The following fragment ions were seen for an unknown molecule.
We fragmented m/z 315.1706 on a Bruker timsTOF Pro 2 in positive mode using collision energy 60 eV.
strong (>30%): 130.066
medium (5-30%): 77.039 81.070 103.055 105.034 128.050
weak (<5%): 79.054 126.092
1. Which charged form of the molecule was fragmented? [M+H]+
2. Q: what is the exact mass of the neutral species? 314.1630
3. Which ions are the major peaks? 130.066 C9H8N+; 81.070 C6H9+; 77.039 C6H5+
4. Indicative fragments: 77.039 = phenyl
5. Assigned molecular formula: C18H22N2O3
6. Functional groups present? carboxylic acid, amide, benzene ring, indole
7. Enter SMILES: O=C(CCn1ccc2ccccc21)NC1CCC(C(=O)O)CC1
